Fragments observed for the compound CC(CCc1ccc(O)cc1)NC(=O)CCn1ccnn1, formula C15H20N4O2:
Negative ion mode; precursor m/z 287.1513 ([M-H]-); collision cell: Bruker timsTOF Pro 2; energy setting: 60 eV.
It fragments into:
> 30 %: 119.050 [C8H7O-]
5–30 %: 68.026 [C2H2N3-]; 108.054; 147.080 [C10H11O-]
≤ 5 %: 93.035 [C6H5O-]; 106.042 [C5H4N3-]; 120.043
